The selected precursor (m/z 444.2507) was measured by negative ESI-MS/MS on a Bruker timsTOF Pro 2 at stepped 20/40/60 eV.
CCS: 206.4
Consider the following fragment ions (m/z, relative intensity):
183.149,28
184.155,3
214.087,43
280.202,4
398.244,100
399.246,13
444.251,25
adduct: [M+HCOO]-
candidate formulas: C23H33N3O3 (+0.8 ppm), C20H34FN3O4 (-2.1 ppm), C17H38ClN3O5 (+6.3 ppm), C21H32F3N3O (+6.9 ppm), C15H34FN5O6 (+8.0 ppm); 45 CHNOPSFCl formulas within 10 ppm
formula: C23H33N3O3
neutral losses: CH2O2 (formic acid from the adduct) to 398.244
rdbe: 9
smiles: CCCC(=O)NCC1CCCN(C(=O)C2CCCN2C(=O)Cc2ccccc2)C1
name: N-({1-[1-(2-phenylacetyl)pyrrolidine-2-carbonyl]piperidin-3-yl}methyl)butanamide
